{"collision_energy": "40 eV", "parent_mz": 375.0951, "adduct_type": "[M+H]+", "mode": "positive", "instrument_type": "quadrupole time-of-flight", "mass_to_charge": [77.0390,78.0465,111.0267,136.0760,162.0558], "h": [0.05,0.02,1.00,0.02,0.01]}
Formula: C17H18N4O2S2
Fragments: 111.0267 C6H7S+, 77.0390 C6H5+
Smiles: COc1cccc(NC(=O)CSc2nncn2CCc2cccs2)c1
Name: N-(3-methoxyphenyl)-2-({4-[2-(thiophen-2-yl)ethyl]-4H-1,2,4-triazol-3-yl}sulfanyl)acetamide
